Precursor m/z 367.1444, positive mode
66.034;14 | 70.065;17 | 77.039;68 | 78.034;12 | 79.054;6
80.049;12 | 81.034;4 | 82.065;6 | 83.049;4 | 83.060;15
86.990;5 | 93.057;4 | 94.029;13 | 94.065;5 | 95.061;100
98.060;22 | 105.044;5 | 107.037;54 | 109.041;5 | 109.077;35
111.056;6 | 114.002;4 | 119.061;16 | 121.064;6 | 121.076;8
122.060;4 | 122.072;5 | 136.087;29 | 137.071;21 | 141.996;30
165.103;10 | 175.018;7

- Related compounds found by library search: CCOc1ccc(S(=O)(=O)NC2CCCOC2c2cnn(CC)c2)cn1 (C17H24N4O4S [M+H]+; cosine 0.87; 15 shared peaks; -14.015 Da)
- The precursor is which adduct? [M+H]+
- Possible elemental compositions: C17H18N8S (-1.1 ppm), C16H22N4O4S (+2.6 ppm), C16H25F2O5P (-10.0 ppm); 96 CHNOPSFCl formulas within 10 ppm
- Predicted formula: C16H22N4O4S
- What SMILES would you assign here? N(C1CCCOC1c1cnn(C)c1)S(=O)(=O)c1ccc(OCC)nc1
- Which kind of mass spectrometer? Bruker timsTOF Pro 2
- Energy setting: 60 eV
- Collision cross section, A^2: 187.9
